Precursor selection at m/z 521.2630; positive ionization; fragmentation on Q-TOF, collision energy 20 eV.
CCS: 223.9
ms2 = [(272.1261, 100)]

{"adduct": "[2M+Na]+", "formula": "C14H19NO3", "precursor_ion": "C28H38N2NaO6+"}
